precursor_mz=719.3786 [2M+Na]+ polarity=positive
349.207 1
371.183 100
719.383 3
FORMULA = C21H24N4O
FRAGMENTS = 371.183 C21H24N4NaO+
INSTRUMENT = Bruker timsTOF Pro 2
COLLISION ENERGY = stepped 20/40/60 eV
CCS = 274.8
